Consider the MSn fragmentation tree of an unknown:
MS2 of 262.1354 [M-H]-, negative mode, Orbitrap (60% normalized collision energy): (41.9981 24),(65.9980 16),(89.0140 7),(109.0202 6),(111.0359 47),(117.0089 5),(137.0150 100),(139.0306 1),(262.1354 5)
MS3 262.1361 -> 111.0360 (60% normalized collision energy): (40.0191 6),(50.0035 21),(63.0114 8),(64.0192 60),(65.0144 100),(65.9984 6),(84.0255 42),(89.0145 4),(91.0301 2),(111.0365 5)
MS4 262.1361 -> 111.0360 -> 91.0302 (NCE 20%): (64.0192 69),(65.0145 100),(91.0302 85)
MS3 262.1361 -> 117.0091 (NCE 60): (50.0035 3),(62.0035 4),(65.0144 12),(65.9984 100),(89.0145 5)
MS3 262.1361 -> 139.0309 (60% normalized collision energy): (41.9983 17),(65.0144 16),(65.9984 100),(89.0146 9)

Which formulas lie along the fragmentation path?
C14H17FN3O- -(C9H13NO)-> C5H4FN2- -(FH)-> C5H3N2-
C14H17FN3O- -(C8H16FN)-> C6HN2O-
C14H17FN3O- -(C8H13N)-> C6H4FN2O-
1. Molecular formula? C14H18FN3O
2. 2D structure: N(C(=O)N1CC2CCCC(C2)C1)c1ccc(F)nc1
